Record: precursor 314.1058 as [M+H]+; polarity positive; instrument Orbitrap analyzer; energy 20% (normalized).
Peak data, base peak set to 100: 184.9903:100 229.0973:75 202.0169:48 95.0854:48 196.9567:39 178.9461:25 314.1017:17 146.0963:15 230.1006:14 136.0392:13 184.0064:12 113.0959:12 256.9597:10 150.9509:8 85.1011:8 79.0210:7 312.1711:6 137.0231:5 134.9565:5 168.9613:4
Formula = C14H19NO5S
Rdbe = 6
Groups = amide; sulfonamide; benzene ring
Smiles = CC(C)C(C)CC(=O)NS(=O)(=O)c1ccc2c(c1)OCO2
